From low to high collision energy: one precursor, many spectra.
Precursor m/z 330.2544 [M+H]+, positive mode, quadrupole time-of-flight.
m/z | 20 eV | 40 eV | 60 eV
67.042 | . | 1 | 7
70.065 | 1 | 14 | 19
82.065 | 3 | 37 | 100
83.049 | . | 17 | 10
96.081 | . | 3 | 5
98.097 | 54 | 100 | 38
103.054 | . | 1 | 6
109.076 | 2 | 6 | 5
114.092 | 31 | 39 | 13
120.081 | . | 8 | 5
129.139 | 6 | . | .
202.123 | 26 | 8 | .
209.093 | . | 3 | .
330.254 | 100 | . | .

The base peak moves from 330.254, C20H32N3O+, at the lowest energy to 82.065, C5H8N+, at the highest.
Major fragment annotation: 202.123 C13H16NO+; 114.092 C6H12NO+; 98.097 C6H12N+; 83.049 C5H7O+; 82.065 C5H8N+; 70.065 C4H8N+
Q: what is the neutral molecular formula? C20H31N3O
In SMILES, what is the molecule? CC1CC1C(=O)NC(CN(C)C1CCN(C)CC1)c1ccccc1
